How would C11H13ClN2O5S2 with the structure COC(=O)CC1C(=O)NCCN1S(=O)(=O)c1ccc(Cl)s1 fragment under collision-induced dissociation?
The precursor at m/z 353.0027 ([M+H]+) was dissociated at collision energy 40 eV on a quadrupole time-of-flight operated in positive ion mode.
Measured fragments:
Large: 180.918 [C4H2ClO2S2+]
Medium: 104.957; 116.957 [C4H2ClS+]; 132.952
Small: 139.051 [C6H7N2O2+]; 172.087; 278.965 [C8H8ClN2O3S2+]
CCS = 170.5
